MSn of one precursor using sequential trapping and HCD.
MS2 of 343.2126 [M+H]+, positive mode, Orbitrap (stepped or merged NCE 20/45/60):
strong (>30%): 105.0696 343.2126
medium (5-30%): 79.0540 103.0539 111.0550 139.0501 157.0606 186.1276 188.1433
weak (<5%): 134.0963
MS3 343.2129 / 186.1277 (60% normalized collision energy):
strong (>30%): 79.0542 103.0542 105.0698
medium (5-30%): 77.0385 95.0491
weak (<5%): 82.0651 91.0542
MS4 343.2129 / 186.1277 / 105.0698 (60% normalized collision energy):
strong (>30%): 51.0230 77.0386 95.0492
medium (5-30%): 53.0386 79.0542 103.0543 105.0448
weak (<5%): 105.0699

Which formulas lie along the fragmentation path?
C19H27N4O2+, minus C6H11N3O2 gives C13H16N+, minus C5H7N gives C8H9+
Q: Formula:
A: C19H26N4O2
Q: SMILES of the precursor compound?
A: CN1N=C(C(=O)NCC2CCN(CCc3ccccc3)C2)CCC1=O
